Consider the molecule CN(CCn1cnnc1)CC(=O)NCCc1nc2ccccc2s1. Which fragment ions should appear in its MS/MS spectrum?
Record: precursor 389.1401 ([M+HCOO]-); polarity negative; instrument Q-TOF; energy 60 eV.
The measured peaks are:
DOMINANT [>30%]: m/z 148.023, 68.026
INTERMEDIATE [5-30%]: m/z 87.056
